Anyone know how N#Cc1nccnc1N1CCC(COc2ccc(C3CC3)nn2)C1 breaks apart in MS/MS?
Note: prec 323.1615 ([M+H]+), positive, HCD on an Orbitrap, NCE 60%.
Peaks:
55.0539 233
67.0538 128
132.0551 115
133.0504 999
137.0705 213
143.0599 136
159.0661 423
160.0865 122
170.0710 311
171.0662 117
173.0818 173
187.0975 247
